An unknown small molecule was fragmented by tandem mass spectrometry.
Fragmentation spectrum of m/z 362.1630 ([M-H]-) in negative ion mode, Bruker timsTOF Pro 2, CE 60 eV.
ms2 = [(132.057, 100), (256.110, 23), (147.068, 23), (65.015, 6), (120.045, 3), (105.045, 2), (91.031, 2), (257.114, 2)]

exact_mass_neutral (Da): 363.1695
Looking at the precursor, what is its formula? C20H20N5O2-
Which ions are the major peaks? 147.068 C7H7N4-, 132.057 C7H6N3-, 120.045 C7H6NO-
State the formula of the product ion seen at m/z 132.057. C7H6N3-
Interpret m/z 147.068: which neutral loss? C13H13NO2
Which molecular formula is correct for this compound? C20H21N5O2
Unsaturation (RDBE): 13
Functional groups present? amide; benzene ring; pyridine; piperidine
Which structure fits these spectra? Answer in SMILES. Cc1ccn2c(NC(=O)C3CCN(C(=O)c4ccccc4)CC3)nnc2c1
